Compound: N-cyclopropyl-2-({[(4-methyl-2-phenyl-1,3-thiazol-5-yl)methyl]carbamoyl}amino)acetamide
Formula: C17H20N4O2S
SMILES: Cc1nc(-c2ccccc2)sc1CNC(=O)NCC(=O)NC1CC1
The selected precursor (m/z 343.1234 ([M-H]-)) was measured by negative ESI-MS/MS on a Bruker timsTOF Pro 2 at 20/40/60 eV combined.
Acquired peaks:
95.0619   3%, 111.0568   13%, 113.0725   100%, 139.0519   16%, 343.1238   3%
Collision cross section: 189.2
